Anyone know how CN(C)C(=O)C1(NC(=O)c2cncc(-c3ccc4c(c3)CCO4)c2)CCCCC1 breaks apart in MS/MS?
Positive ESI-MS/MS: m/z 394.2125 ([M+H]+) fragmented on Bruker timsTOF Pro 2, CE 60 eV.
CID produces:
(168.0818,17)|(196.0762,100)|(198.0922,44)|(224.0745,32)|(226.0872,51)|(241.0984,20)|(250.1127,15)|(321.1610,48)
